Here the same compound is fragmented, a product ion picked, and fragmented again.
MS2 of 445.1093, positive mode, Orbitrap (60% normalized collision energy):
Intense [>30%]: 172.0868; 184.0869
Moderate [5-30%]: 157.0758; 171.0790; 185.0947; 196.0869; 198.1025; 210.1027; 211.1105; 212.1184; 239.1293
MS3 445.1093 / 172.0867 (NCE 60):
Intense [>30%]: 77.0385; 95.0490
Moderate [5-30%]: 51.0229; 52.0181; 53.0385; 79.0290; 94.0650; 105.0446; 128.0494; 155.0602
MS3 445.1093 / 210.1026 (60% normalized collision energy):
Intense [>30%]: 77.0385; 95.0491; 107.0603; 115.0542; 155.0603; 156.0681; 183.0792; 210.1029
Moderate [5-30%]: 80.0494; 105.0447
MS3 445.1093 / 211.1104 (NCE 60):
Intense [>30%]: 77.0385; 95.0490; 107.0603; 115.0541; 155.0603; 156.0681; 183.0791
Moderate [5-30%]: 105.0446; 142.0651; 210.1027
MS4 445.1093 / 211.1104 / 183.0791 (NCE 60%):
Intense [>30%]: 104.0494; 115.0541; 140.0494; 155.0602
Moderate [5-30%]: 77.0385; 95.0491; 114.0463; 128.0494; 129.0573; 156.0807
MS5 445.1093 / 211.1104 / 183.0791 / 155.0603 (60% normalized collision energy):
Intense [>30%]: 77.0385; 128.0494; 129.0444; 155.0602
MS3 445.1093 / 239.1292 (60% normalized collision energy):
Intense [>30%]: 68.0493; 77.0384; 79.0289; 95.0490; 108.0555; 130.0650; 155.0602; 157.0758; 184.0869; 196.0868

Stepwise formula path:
C21H22ClN4O3S+, minus C11H12ClNO3S gives C10H10N3+
C21H22ClN4O3S+, minus C8H10ClNO3S gives C13H12N3+
C21H22ClN4O3S+, minus C7H7ClO3S gives C14H15N4+
{"adduct": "[M+H]+", "formula": "C21H21ClN4O3S", "smiles": "c1(S(=O)(=O)N2CCN(c3ccc(-c4ccccc4)nn3)CC2)cc(Cl)ccc1OC"}
